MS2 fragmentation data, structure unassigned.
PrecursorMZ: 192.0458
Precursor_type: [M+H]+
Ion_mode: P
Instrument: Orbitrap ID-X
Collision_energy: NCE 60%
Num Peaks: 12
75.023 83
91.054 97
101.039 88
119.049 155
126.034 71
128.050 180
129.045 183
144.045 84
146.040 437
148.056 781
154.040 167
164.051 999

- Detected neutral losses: CO (carbon monoxide) to 164.051; CO2 (carbon dioxide) to 148.056; CH2O2 (formic acid (or H2O + CO)) to 146.040
- State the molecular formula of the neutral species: C10H6FNO2
- Translate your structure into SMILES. Fc1ccc2ncc(C(=O)O)cc2c1
